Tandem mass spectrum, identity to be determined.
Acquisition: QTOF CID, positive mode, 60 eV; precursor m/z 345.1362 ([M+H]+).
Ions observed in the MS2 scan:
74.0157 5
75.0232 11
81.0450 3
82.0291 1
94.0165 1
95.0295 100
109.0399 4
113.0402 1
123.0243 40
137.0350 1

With [M+H]+ as the ion type, we get M = 345.1362 - 1.0073 = 344.1289.
formula_candidates=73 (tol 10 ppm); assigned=C17H17FN4O3; error=+1.3 ppm; rdbe=11
Working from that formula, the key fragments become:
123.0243 C7H4FO+, loss of C10H14N4O2
109.0399 C5H5N2O+, loss of C12H13FN2O2
95.0295 C6H4F+, loss of C11H14N4O3
75.0232 C6H3+, loss of C11H15FN4O3
The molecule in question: 3-[4-(3-fluorobenzoyl)piperazine-1-carbonyl]-6-methoxypyridazine (C17H17FN4O3), SMILES COc1ccc(C(=O)N2CCN(C(=O)c3cccc(F)c3)CC2)nn1.
